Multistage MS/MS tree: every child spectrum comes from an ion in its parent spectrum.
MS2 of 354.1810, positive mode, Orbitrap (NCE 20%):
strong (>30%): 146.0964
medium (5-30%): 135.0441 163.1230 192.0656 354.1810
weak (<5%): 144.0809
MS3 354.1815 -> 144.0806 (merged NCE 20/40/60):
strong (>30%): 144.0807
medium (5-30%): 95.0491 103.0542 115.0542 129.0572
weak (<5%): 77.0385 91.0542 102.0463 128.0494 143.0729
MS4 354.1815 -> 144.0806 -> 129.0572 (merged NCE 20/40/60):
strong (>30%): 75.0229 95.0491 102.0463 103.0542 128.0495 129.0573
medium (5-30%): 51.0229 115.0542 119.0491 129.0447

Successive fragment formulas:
C20H24N3O3+ -(C10H14N2O3)-> C10H10N+ -(CH3)-> C9H7N+
Ionization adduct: [M+H]+. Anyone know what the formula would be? C20H23N3O3. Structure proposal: COc1ccccc1C(=O)NCC(=O)NC1CN(C)Cc2ccccc21.
